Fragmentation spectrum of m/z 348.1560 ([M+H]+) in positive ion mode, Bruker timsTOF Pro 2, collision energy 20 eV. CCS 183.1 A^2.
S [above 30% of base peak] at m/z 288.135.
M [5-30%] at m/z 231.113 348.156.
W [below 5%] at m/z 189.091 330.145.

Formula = C17H21N3O5
Precursor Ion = C17H22N3O5+
Smiles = COc1cc2c(cc1OC)C(CC(=O)O)N(Cc1nonc1C)CC2
Name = 2-{6,7-dimethoxy-2-[(4-methyl-1,2,5-oxadiazol-3-yl)methyl]-1,2,3,4-tetrahydroisoquinolin-1-yl}acetic acid
